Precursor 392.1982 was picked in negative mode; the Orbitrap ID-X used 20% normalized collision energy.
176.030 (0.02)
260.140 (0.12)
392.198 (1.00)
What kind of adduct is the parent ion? [M-H]-
What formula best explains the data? C23H27N3O3
Fragmentation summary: 260.140 C14H18N3O2-
Fragment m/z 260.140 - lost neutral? C9H8O
Which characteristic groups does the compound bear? amide; benzene ring; pyridine; piperidine
2D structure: c1(CCC(=O)N2CCC(NC(=O)c3cc(C4CC4)[nH]c(=O)c3)CC2)ccccc1
